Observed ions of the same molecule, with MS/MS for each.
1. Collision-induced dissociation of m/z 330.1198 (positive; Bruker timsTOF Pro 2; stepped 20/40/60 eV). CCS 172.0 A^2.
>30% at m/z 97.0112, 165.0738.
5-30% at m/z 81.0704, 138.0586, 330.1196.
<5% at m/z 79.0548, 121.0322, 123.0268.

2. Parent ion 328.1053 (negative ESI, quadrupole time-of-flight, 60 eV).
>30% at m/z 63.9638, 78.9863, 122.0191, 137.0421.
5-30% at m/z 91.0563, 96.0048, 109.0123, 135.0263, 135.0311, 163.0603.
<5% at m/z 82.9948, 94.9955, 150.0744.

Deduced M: 329.1125 from 330.1198 as [M+H]+; 329.1126 from 328.1053 as [M-H]-.
1. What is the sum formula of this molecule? C15H23NO3S2
2. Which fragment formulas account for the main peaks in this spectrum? from the [M+H]+ precursor, 165.0738 C10H13S+; 138.0586 C4H12NO2S+; 123.0268 C7H7S+; 97.0112 C5H5S+; 81.0704 C6H9+
3. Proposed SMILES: CS(=O)(=O)CCCNC(=O)C1(c2cccs2)CCCCC1
